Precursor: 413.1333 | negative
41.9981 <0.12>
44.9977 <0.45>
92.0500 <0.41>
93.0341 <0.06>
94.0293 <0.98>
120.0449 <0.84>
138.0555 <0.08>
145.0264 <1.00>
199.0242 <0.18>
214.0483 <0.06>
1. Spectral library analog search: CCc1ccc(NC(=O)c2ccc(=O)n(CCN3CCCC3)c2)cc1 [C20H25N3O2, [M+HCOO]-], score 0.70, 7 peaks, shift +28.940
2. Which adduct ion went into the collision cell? [M+HCOO]-
3. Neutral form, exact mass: 368.1348
4. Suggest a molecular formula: C18H19F3N2O3
5. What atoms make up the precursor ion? C19H20F3N2O5-
6. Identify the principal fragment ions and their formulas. 120.0449 C7H6NO-, 94.0293 C5H4NO-, 92.0500 C6H6N-
7. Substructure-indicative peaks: 41.9981 = cyanate
8. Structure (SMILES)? COCCn1cc(C(=O)NC(C)c2cccc(C(F)(F)F)c2)ccc1=O
9. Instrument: Orbitrap ID-X
10. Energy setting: 60% (normalized)
